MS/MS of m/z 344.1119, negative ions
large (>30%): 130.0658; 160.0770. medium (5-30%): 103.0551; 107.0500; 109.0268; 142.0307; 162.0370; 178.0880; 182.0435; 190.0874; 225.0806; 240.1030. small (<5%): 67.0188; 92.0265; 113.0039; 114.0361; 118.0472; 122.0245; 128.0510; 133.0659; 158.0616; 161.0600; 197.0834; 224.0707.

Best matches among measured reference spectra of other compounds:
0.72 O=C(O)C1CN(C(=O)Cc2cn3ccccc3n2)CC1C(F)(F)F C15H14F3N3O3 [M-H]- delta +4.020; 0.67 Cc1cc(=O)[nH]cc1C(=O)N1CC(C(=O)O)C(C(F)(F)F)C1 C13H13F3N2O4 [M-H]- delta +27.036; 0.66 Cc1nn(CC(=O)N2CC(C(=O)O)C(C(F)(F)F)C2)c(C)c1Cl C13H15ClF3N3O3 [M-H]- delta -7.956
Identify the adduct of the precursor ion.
[M-H]-
What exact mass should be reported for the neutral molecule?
345.1188
Formulas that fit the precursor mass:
C16H18F3NO4 (+1.1 ppm), C13H19F4NO5 (-2.2 ppm), C17H14F3N5 (-2.8 ppm), C11H22ClF2N5OS (-2.9 ppm), C13H26Cl2FN3S (-4.9 ppm); 67 CHNOPSFCl formulas within 10 ppm
Formula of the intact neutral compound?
C16H18F3NO4
Key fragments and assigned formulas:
240.1030 C15H14NO2-, 190.0874 C11H12NO2-, 182.0435 C6H7F3NO2-, 162.0370 C6H6F2NO2-, 160.0770 C10H10NO-, 130.0658 C9H8N-, 107.0500 C7H7O-, 103.0551 C8H7-
What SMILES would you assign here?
COc1cccc(CCC(=O)N2CC(C(=O)O)C(C(F)(F)F)C2)c1
MS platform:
Bruker timsTOF Pro 2
Which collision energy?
40 eV
Collision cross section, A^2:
171.1
